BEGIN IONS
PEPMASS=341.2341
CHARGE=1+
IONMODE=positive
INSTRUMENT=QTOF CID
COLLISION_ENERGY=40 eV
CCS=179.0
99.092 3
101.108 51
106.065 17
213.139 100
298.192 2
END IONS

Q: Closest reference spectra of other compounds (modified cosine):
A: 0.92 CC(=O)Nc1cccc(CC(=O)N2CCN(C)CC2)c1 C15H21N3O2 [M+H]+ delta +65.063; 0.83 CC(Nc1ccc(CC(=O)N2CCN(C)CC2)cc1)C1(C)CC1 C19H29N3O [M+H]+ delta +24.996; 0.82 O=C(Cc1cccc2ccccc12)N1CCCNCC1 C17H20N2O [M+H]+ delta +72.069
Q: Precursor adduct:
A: [M+H]+
Q: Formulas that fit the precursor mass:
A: C20H28N4O (+1.5 ppm), C10H26F2N10O (+2.7 ppm), C19H33ClN2O (-3.9 ppm), C15H34FN2O3P (-6.7 ppm), C17H32N4OS (-8.4 ppm); 22 CHNOPSFCl formulas within 10 ppm
Q: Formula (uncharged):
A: C20H28N4O
Q: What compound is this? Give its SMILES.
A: CN1CCN(C(=O)Cc2ccc(NC3CCCC(C#N)C3)cc2)CC1
